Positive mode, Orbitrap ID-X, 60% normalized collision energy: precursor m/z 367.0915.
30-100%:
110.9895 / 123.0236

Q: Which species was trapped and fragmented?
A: [M+H]+
Q: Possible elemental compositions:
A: C11H18N4O8S (-0.8 ppm), C20H15FN2O2S (+1.1 ppm), C10H22O12S (+2.8 ppm); 77 CHNOPSFCl formulas within 5 ppm
Q: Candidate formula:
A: C20H15FN2O2S
Q: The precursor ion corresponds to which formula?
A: C20H16FN2O2S+
Q: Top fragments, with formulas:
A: 123.0236 C7H4FO+, 110.9895 C5H3OS+
Q: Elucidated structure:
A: O=C(Nc1ccc2c(c1)N(C(=O)c1cccs1)CC2)c1ccc(F)cc1
